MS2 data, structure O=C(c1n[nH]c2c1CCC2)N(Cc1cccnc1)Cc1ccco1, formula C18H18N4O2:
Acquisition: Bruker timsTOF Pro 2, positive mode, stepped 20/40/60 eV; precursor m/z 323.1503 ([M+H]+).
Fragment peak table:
81.0341 100 C5H5O+
323.1512 74 C18H19N4O2+
135.0559 32 C7H7N2O+
94.0657 10 C6H8N+
107.0609 9 C6H7N2+
93.0576 4 C6H7N+
241.1092 3 C13H13N4O+
92.0499 3 C6H6N+
CCS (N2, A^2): 178.1
